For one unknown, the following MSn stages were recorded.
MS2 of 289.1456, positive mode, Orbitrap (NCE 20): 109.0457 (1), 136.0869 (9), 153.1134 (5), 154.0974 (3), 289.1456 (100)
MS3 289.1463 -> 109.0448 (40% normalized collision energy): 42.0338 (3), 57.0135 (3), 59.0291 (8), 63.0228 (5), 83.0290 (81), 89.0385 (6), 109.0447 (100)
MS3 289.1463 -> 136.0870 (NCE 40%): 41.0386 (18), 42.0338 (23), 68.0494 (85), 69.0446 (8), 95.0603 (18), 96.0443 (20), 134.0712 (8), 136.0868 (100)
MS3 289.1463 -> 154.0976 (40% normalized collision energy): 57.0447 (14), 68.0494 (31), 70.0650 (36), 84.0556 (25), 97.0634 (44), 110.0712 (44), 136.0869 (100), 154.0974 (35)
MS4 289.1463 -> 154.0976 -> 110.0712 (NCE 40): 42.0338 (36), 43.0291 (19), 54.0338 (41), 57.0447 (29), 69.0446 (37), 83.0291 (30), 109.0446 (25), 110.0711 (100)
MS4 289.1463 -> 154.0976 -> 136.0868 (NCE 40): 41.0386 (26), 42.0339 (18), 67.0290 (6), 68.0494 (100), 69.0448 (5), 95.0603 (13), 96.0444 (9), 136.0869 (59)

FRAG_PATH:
C15H18FN4O+ -(C8H12N4O)-> C7H6F+
C15H18FN4O+ -(C8H8FNO)-> C7H10N3+
Q: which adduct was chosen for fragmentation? [M+H]+. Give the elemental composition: C15H17FN4O. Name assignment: 2-(4-fluorophenyl)-N-{2-methyl-5H,6H,7H,8H-[1,2,4]triazolo[1,5-a]pyridin-6-yl}acetamide. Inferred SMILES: Cc1nc2n(n1)CC(NC(=O)Cc1ccc(F)cc1)CC2.
